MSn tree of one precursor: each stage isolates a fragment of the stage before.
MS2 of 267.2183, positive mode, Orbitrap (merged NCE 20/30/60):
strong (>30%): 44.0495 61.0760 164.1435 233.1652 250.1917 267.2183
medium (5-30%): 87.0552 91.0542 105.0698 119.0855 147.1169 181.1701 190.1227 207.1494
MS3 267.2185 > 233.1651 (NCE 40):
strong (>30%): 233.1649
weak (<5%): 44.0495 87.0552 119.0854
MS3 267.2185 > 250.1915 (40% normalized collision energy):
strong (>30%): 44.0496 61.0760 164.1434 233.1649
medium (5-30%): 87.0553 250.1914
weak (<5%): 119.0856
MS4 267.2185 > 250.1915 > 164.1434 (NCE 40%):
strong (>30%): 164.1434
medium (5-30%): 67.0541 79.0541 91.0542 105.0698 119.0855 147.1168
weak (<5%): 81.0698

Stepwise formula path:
C14H27N4O+ -(H6N2)-> C14H21N2O+
C14H27N4O+ -(H3N)-> C14H24N3O+ -(C3H6N2O)-> C11H18N+
adduct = [M+H]+
formula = C14H26N4O
smiles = C1C2CC3CC1C(N)(CNC(=O)NCCN)C(C3)C2
